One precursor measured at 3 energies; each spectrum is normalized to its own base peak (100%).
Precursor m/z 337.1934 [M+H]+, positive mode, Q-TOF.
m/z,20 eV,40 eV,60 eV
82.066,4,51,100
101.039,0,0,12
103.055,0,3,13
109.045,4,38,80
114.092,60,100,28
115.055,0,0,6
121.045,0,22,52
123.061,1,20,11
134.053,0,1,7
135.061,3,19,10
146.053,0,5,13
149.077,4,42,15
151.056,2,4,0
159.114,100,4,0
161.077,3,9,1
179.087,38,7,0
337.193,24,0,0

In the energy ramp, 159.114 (C7H15N2O2+) starts as the base peak and 82.066 (C5H8N+) ends as it.
Fragmentation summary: 179.087 C11H12FO+; 159.114 C7H15N2O2+; 149.077 C10H10F+; 146.053 C10H7F+; 135.061 C9H8F+; 123.061 C8H8F+; 121.045 C8H6F+; 114.092 C6H12NO+. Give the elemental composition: C18H25FN2O3. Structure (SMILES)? COC1CC(C(=O)NC2(c3ccc(F)cc3)CCOCC2)N(C)C1.
